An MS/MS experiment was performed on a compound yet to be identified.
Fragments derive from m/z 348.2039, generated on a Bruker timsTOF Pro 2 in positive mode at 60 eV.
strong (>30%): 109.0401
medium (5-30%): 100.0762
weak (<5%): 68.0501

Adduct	[M+H]+
Formula	C17H25N5O3
Smiles	COC1CC(c2nc(C)no2)N(C(=O)c2cc(C)n(C(C)(C)C)n2)C1
